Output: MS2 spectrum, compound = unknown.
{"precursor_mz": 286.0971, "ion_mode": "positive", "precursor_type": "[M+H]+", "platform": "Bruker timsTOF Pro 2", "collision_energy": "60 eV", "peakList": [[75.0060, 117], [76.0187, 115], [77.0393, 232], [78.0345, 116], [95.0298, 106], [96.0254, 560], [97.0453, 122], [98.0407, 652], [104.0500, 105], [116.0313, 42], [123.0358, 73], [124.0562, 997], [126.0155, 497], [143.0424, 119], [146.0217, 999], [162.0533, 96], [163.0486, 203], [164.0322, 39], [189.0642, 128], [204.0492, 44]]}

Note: [M+H]+ assumed; M = 286.0971 - 1.0073 = 285.0898 Da.
Neutral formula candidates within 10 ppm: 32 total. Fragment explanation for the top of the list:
C8H9F2N9O 0.0 ppm, 97%
C10H12F5N3O -0.8 ppm, 82%
C13H11F4N3 +3.2 ppm, 98%
C11H8FN9 +4.0 ppm, 84%
C8H12FN9S -7.8 ppm, 84%
Best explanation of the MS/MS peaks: C13H11F4N3 (+3.2 ppm, RDBE 8).
Top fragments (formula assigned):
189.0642 C8H8F3N2+, loss of C5H4FN
163.0486 C6H6F3N2+, loss of C7H6FN
146.0217 C6H3F3N+, loss of C7H9FN2
126.0155 C6H2F2N+, loss of C7H10F2N2
124.0562 C7H7FN+, loss of C6H5F3N2
98.0407 C5H5FN+, loss of C8H7F3N2
96.0254 C5H3FN+, loss of C8H9F3N2
Bond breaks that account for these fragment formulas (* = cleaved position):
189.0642 *C(C)Nc1ccc(C(F)(F)F)cn1
163.0486 *Nc1ccc(C(F)(F)F)cn1
146.0217 *c1ccc(C(F)(F)F)cn1
124.0562 *C(C)c1cncc(F)c1
Result: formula C13H11F4N3, SMILES CC(Nc1ccc(C(F)(F)F)cn1)c1cncc(F)c1
